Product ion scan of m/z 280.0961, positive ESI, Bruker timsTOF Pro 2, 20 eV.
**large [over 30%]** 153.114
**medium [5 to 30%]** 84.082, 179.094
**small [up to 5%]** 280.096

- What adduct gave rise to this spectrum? [M+H]+
- Determine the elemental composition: C12H14ClN5O
- Key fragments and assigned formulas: 179.094 C8H11N4O+, 153.114 C7H13N4+, 84.082 C5H10N+
- Structure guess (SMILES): O=C(c1cc(Cl)c[nH]1)N1CCCCC1c1nc[nH]n1
